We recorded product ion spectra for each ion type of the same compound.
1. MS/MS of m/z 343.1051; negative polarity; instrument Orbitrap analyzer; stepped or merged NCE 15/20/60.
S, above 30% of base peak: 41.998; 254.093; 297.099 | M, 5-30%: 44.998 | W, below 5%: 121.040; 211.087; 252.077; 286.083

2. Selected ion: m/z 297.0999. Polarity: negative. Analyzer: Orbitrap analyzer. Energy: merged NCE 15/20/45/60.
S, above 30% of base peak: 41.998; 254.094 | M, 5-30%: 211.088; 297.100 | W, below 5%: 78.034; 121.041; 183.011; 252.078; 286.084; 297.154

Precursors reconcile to 298.1069 from 343.1051 as [M+HCOO]-; 298.1072 from 297.0999 as [M-H]-.
Formula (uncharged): C15H14N4O3. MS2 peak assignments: from the [M-H]- precursor, 254.094 C14H12N3O2-; 252.078 C14H10N3O2-; 211.088 C13H11N2O-; 41.998 CNO-. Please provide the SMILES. NC(=O)c1cccc(C(=O)NC(C(N)=O)c2ccccc2)n1. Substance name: N2-[carbamoyl(phenyl)methyl]pyridine-2,6-dicarboxamide.
